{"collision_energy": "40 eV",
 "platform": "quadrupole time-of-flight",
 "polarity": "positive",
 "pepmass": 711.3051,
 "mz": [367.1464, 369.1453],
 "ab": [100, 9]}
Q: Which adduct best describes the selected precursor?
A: [2M+Na]+
Q: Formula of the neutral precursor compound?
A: C16H25FN2O3S
